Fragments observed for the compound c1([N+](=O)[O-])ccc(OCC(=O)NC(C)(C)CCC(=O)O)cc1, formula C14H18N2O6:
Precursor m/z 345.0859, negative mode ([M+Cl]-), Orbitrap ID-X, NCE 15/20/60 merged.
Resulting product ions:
108.0212 → 82
112.0763 → 31 C6H10NO-
137.0351 → 30
138.0190 → 961 C6H4NO3-
309.1093 → 999 C14H17N2O6-
